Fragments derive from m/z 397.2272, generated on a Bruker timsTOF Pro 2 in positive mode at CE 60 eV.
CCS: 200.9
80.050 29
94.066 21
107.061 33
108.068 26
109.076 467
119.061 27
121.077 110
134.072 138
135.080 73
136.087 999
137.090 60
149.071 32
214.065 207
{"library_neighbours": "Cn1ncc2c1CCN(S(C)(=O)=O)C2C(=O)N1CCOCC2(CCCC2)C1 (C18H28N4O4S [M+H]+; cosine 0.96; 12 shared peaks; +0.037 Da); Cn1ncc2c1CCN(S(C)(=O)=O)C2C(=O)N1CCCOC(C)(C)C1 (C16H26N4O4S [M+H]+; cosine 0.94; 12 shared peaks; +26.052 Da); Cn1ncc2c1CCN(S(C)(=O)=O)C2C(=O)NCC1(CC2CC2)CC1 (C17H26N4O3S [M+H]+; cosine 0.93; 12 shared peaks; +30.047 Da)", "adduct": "[M+H]+", "formula": "C19H32N4O3S", "fragments": "136.087 C7H10N3+, 134.072 C7H8N3+, 109.076 C6H9N2+", "smiles": "Cn1ncc2c1CCN(S(C)(=O)=O)C2C(=O)NCC(C)(C)C1CCCCC1"}
